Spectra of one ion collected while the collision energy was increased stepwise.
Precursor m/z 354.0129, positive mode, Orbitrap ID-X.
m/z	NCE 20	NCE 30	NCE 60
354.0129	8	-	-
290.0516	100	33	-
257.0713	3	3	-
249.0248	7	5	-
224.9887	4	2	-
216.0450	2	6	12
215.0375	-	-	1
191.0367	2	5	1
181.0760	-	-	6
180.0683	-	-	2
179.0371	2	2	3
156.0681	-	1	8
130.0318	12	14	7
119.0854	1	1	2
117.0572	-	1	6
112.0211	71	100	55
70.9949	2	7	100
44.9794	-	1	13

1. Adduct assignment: [M+H]+
2. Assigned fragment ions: 112.0211 C5H6NS+; 44.9794 CHS+
3. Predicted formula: C14H12ClN3O2S2
4. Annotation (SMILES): Cc1nc(CS(=O)(=O)c2nccn2-c2cccc(Cl)c2)cs1
